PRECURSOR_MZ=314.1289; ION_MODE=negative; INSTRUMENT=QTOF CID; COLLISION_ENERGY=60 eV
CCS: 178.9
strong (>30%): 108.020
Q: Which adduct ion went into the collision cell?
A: [M-H]-
Q: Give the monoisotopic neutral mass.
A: 315.1365
Q: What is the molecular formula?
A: C12H21N5O3S
Q: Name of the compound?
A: 1-[2-(4-ethyl-1,4-diazepan-1-yl)-2-oxoethyl]-1H-pyrazole-4-sulfonamide
Q: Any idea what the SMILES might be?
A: C(=O)(Cn1cc(S(N)(=O)=O)cn1)N1CCCN(CC)CC1
